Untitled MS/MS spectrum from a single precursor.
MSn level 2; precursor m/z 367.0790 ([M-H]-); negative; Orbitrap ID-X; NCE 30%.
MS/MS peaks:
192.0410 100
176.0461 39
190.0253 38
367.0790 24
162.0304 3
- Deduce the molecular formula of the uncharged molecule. C16H12N6O5
- Structure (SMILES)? O=[N+]([O-])c1ccc2nc(COCc3nc4ccc([N+](=O)[O-])cc4[nH]3)[nH]c2c1
